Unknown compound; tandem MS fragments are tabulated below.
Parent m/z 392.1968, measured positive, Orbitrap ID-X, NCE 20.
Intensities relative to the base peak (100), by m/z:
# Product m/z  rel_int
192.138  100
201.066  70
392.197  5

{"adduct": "[M+H]+", "fragments": "201.066 C11H9N2O2+; 192.138 C12H18NO+", "formula": "C23H25N3O3", "groups": "amide, benzene ring, piperidine, pyrimidine", "smiles": "O=C(CCc1nc2ccccc2c(=O)[nH]1)N1CCC(COc2ccccc2)CC1"}
